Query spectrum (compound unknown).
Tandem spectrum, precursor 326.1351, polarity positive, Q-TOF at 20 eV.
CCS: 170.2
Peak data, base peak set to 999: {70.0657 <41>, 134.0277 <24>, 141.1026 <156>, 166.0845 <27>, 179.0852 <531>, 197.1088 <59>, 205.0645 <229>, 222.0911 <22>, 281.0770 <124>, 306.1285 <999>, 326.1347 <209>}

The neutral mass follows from [M+H]+ as 326.1351 - 1.0073 = 325.1278 Da.
Exam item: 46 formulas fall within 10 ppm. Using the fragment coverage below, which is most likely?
C13H25FNO3PS +0.4 ppm, 53%
C10H15F4N7O +1.2 ppm, 98%
C12H21F2N3O3S +2.0 ppm, 96%
C8H20FN9S2 +3.4 ppm, 52%
Product-ion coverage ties C12H21F2N3O3S with C10H15F4N7O; formula assigned as C12H21F2N3O3S (+2.0 ppm, RDBE 3).
Main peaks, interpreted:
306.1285 C12H21FN3O3S+, loss of hydrogen fluoride (FH)
281.0770 C10H15F2N2O3S+, loss of dimethylamine or ethylamine (C2H7N)
205.0645 C7H13N2O3S+, loss of C5H9F2N
179.0852 C6H15N2O2S+, loss of C6H7F2NO
141.1026 C7H13N2O+, loss of C5H9F2NO2S
The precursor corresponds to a C12H21F2N3O3S species with structure CCNS(=O)(=O)C1CCN(C(=O)NCC2(C(F)F)CC2)C1.
